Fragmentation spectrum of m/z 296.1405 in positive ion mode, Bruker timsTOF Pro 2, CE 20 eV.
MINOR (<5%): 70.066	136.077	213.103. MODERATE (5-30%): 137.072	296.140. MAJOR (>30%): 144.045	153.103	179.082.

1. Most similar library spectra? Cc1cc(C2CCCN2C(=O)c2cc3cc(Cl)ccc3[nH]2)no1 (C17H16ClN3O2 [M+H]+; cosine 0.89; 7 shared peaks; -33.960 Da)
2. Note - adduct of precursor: [M+H]+
3. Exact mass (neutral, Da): 295.1321
4. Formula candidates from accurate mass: C11H19F2N3O4 (-3.9 ppm), C17H17N3O2 (+3.9 ppm), C9H22ClN7S (-4.6 ppm), C12H18ClN7 (+6.8 ppm), C12H17F4N3O (+8.3 ppm); 23 CHNOPSFCl formulas within 10 ppm
5. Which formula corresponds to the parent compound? C17H17N3O2
6. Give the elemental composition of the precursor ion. C17H18N3O2+
7. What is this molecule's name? 2-[2-(5-methyl-1,2-oxazol-3-yl)pyrrolidine-1-carbonyl]-1H-indole
8. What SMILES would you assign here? c1c(C2CCCN2C(=O)c2cc3ccccc3[nH]2)noc1C
